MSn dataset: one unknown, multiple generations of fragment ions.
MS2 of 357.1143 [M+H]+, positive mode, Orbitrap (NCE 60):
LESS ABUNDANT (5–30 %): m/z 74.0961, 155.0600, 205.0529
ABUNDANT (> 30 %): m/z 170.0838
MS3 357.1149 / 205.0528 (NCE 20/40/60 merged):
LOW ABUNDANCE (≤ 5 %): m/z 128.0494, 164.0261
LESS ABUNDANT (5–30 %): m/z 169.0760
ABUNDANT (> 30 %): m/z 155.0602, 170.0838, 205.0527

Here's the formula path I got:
C15H22ClN4O2S+, minus C4H12N2O2S gives C11H10ClN2+
Formula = C15H21ClN4O2S
Smiles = CCN(CC)S(=O)(=O)NC(c1ccc(Cl)cc1)c1nccn1C
